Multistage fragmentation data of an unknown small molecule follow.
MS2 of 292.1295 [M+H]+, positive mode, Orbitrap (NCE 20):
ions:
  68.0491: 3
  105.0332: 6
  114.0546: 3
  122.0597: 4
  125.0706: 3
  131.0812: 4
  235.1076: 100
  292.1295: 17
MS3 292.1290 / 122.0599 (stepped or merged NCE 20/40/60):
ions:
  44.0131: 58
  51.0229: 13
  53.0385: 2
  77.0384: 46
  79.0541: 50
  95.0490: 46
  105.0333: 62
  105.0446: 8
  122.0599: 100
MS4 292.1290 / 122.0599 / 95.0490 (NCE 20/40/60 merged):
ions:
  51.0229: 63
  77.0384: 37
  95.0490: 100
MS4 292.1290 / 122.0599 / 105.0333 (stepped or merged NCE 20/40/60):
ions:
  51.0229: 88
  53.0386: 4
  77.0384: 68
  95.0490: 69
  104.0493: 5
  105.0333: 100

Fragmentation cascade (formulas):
C14H18N3O4+, minus C7H10N2O3 gives C7H8NO+, minus CHN gives C6H7O+
C14H18N3O4+, minus C7H10N2O3 gives C7H8NO+, minus H3N gives C7H5O+
What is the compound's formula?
C14H17N3O4
Identify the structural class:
Organic acids and derivatives > Carboxylic acids and derivatives
What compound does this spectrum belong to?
Danegaptide
Inferred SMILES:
NCC(=O)N1CC(NC(=O)c2ccccc2)CC1C(=O)O
